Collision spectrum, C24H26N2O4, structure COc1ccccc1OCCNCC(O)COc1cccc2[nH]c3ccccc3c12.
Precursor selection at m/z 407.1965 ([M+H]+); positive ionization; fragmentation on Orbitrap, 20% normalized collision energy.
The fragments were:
- 44.050 : 0.021
- 56.050 : 0.021
- 86.060 : 0.028
- 100.076 : 0.264
- 151.076 : 0.021
- 180.102 : 0.133
- 184.076 : 0.022
- 196.076 : 0.051
- 206.118 : 0.079
- 210.092 : 0.031
- 222.092 : 0.402
- 224.129 : 0.701
- 283.145 : 0.516
- 407.197 : 1.000
